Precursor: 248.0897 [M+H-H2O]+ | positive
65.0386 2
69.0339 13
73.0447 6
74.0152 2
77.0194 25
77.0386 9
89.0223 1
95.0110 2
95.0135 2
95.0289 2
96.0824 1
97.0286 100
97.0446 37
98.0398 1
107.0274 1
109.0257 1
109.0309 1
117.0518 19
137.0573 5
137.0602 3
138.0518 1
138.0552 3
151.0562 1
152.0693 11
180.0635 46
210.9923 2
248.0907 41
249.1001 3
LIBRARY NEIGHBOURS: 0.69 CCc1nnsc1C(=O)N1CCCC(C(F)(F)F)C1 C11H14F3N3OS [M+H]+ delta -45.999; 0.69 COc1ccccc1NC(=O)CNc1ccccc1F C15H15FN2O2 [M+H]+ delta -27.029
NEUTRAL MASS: 265.0926
FORMULA: C11H14F3NO3
RDBE: 4
SMILES: C1CCC(C(F)(F)F)CN1C(=O)C1(C(=O)O)CC1
INSTRUMENT: Bruker timsTOF Pro 2
COLLISION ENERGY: stepped 20/40/60 eV
CCS: 144.2
